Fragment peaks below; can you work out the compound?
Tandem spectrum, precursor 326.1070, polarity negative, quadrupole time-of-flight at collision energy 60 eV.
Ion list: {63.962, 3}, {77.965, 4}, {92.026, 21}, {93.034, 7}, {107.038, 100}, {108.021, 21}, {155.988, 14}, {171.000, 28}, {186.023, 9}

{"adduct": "[M-H]-", "formula": "C15H21NO5S", "smiles": "COc1ccc(S(=O)(=O)NCC2CCC(C(=O)O)CC2)cc1"}
